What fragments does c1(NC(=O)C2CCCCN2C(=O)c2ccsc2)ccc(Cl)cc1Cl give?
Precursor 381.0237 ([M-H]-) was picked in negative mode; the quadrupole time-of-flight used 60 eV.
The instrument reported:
159.972 : 100%
123.995 : 54%
166.069 : 21%
82.995 : 12%
194.064 : 4%
120.044 : 3%
151.007 : 2%
138.037 : 2%
Collision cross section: 197.1
